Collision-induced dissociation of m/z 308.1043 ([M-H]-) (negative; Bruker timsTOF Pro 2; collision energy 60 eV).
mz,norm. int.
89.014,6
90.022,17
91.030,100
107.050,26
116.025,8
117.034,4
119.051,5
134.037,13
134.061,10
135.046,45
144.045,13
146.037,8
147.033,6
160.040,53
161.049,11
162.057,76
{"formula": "C17H15N3O3", "smiles": "N#Cc1c[nH]c(C(=O)NC2CC2c2ccc3c(c2)OCCO3)c1", "name": "4-cyano-N-[2-(2,3-dihydro-1,4-benzodioxin-6-yl)cyclopropyl]-1H-pyrrole-2-carboxamide"}
